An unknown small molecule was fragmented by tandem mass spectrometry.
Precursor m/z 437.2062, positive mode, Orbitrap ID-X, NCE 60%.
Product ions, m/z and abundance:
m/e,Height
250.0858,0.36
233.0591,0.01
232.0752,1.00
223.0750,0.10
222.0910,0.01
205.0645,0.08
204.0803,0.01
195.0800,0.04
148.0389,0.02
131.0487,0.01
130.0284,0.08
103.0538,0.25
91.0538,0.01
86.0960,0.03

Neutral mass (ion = [M+H]+): 437.2062 - 1.0073 = 436.1989 Da.
Candidates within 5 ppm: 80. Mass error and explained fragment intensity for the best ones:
C18H31ClF2N6S +0.4 ppm, 79%
C15H26F2N8O5 -1.1 ppm, 83%
C25H28N2O5 -2.1 ppm, 100%
On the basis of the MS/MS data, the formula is C25H28N2O5 (-2.1 ppm; 13 rings and double bonds).
Fragment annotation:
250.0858 C16H12NO2+, loss of C9H17NO3
232.0752 C16H10NO+, loss of C9H19NO4
205.0645 C15H9O+, loss of C10H20N2O4
130.0284 C8H4NO+, loss of C17H25NO4
103.0538 C8H7+, loss of C17H22N2O5
Substructure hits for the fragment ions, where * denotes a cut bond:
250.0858 *C(Cc1ccccc1)N1C(=O)c2ccccc2C1=O
103.0538 *C(*)Cc1ccccc1
The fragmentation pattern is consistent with CCOC(=O)C(CC(C)C)NC(=O)C(Cc1ccccc1)N1C(=O)c2ccccc2C1=O, formula C25H28N2O5.
Stereochemistry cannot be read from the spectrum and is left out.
